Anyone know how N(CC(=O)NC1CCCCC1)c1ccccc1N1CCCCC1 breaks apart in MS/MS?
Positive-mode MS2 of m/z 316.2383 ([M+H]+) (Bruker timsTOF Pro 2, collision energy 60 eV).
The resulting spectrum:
- BIG PEAKS (above 30% of base peak): 173.1082 [C11H13N2+],119.0611 [C7H7N2+],145.0771 [C9H9N2+],118.0538 [C7H6N2+],146.0846 [C9H10N2+]
- MID-SIZE PEAKS (5-30%): 133.0769 [C8H9N2+],131.0626 [C8H7N2+],189.1395 [C12H17N2+],130.0660 [C9H8N+],132.0687 [C8H8N2+],175.1229 [C11H15N2+],92.0501 [C6H6N+],159.0931 [C10H11N2+],94.0659 [C6H8N+],161.1089 [C10H13N2+]
- SMALL PEAKS (below 5%): 106.0657 [C7H8N+]
